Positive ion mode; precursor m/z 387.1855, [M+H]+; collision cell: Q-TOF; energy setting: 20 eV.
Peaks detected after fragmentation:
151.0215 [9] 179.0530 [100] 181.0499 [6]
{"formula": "C20H26N4O2S", "rdbe": "10", "smiles": "CCSCc1ccccc1C(=O)N1CC(C(N)=O)C(c2cnn(C)c2C)C1", "name": "rac-(3R,4S)-4-(1,5-dimethyl-1H-pyrazol-4-yl)-1-{2-[(ethylsulfanyl)methyl]benzoyl}pyrrolidine-3-carboxamide"}
